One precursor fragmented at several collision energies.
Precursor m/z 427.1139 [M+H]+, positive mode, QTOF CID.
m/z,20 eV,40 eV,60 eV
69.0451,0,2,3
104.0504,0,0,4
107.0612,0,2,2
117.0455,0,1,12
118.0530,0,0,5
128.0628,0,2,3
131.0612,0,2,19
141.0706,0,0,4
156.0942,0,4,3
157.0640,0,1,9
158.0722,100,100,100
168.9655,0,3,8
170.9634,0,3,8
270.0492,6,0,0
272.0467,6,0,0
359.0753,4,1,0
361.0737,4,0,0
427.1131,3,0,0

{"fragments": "158.0722 C9H8N3+; 117.0455 C7H5N2+", "formula": "C21H23BrN4O", "smiles": "Brc1ccc(C2(CNC(c3cccnc3)c3ncc[nH]3)CCOCC2)cc1"}
